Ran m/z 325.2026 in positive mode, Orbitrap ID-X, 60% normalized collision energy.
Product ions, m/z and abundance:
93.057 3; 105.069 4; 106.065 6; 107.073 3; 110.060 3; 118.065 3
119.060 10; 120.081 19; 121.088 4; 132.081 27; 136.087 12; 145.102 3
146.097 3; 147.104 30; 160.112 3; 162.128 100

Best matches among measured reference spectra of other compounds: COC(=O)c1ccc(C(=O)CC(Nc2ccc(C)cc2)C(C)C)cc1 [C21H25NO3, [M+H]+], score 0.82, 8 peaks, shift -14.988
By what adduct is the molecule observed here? [M+H]+
Which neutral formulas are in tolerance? C19H24N4O (+1.0 ppm), C9H22F2N10O (+2.2 ppm), C16H25FN4O2 (-2.6 ppm), C9H25FN10S (-4.7 ppm), C18H29ClN2O (-4.7 ppm); 12 CHNOPSFCl formulas within 5 ppm
What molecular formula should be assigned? C19H24N4O
Best-matching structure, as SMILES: CCC(Nc1ccc(C)cc1C)C(=O)NN=Cc1cccc(C)n1
